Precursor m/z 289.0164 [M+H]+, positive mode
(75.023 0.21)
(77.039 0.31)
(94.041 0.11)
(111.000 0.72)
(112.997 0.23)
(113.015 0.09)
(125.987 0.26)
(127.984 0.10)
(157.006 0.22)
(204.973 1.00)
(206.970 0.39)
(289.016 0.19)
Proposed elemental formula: C9H9ClN4O3S
Which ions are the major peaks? 204.973 C7H6ClO3S+, 111.000 C6H4Cl+, 77.039 C6H5+
Structure, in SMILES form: COc1cc(Cl)ccc1S(=O)(=O)Nc1nnc[nH]1
Instrument: Bruker timsTOF Pro 2
Energy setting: 20/40/60 eV combined
Collision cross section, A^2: 159.2
